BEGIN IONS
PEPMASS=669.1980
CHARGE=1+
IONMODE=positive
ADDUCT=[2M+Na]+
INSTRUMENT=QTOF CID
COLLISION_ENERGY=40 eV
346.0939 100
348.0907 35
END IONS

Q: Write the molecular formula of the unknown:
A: C15H18ClN3O3
